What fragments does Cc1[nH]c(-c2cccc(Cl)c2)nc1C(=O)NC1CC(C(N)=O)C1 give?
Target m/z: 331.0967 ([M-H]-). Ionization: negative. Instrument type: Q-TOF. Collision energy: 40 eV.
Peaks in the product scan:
331.0961 0.068 <C16H16ClN4O2->
260.0599 0.657 <C13H11ClN3O->
234.0441 0.115 <C11H9ClN3O->
217.0541 0.025
216.0342 0.057 <C11H7ClN3->
191.0381 1.000 <C10H8ClN2->
190.0297 0.029
155.0620 0.060 <C10H7N2->
